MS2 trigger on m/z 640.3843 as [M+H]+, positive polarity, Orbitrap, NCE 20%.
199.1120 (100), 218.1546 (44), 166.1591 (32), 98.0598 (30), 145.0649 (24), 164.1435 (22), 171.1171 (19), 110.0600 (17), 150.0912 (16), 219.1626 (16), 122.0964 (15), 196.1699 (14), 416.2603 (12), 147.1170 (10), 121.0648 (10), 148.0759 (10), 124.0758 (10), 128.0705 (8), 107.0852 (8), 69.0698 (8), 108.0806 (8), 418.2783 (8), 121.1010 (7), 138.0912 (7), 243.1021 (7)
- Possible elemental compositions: C39H50FN5S (-0.1 ppm), C37H53NO8 (-0.1 ppm), C29H58Cl2F3N3O4 (+2.2 ppm), C33H54F5NO3S (+4.0 ppm); 146 CHNOPSFCl formulas within 5 ppm
- Which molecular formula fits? C37H53NO8
- Major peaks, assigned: 218.1546 C14H20NO+, 166.1591 C11H20N+, 98.0598 C5H8NO+
- Likely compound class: Macrolides and analogues / Milbemycins
- Enter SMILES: CON=C1CC2(CC3CC(CC=C(C)CC(C)C=CC=C4COC5C(O)C(C)=CC(C(=O)O3)C45O)O2)OC(C(C)=CC(C)C)C1C
- Which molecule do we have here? Moxidectin
